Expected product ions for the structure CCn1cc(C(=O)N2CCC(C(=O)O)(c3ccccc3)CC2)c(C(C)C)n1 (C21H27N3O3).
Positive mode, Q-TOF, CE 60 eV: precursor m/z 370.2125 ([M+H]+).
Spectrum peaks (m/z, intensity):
**MAJOR** 95.0243, 109.0401, 109.0764 [C6H9N2+], 119.0611 [C7H7N2+], 123.0557 [C6H7N2O+], 128.0623 [C10H8+], 137.0714 [C7H9N2O+], 165.1027 [C9H13N2O+]
**MODERATE** 68.0135 [C3H2NO+], 81.0450, 92.0506 [C6H6N+], 137.1077 [C8H13N2+]
